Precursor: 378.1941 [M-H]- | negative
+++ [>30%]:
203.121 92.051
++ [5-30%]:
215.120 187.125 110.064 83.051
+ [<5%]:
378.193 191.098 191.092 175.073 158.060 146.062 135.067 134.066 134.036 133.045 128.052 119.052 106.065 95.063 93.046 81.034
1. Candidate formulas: C13H27ClFN9O (+0.7 ppm), C21H25N5O2 (+1.5 ppm), C18H29ClF3N3 (+3.1 ppm), C16H26ClN9 (+3.7 ppm), C18H31F2NO3S (+5.6 ppm); 43 CHNOPSFCl formulas within 10 ppm
2. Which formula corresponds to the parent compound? C21H25N5O2
3. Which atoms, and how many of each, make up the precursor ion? C21H24N5O2-
4. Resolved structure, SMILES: c1ccccc1NC(=O)C1CCCN(Cc2cc(-c3cnn(C)c3C)no2)C1
5. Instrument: Bruker timsTOF Pro 2
6. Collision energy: 40 eV
7. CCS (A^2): 193.6
